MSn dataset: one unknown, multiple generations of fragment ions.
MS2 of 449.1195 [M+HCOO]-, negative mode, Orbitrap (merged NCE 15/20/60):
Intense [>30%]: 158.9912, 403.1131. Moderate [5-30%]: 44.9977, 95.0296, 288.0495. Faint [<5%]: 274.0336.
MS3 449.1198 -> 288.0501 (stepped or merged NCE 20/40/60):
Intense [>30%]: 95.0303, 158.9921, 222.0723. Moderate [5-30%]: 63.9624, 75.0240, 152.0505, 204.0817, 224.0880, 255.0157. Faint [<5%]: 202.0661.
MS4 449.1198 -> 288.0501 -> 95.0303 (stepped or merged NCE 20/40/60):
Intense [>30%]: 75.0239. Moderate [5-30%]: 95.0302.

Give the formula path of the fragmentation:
C21H22FN2O6S- -(C6H11NO4)-> C15H11FNO2S- -(C9H7NO2S)-> C6H4F-
FORMULA: C20H21FN2O4S
SMILES: COCCCNC(=O)Cn1cc(S(=O)(=O)c2ccc(F)cc2)c2ccccc21
